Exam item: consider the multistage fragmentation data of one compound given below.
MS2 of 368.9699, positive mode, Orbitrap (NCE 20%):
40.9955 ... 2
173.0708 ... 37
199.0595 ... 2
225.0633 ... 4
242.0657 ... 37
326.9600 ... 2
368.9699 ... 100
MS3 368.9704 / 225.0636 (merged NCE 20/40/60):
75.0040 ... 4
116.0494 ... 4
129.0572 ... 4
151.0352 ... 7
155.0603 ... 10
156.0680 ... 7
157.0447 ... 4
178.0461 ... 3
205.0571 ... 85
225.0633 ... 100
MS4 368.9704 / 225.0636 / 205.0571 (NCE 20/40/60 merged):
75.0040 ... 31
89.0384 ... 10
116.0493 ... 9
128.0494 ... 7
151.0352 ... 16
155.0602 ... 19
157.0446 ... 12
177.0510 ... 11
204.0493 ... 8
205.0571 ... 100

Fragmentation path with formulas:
C11H9F3IN2O+, minus HIO gives C11H8F3N2+, minus FH gives C11H7F2N2+
1. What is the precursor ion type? [M+H]+
2. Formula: C11H8F3IN2O
3. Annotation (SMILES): c1(C(F)(F)F)cc(=O)n(-c2ccc(I)cc2C)[nH]1
4. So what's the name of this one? 1-(4-iodo-2-methylphenyl)-3-(trifluoromethyl)-1H-pyrazol-5-ol
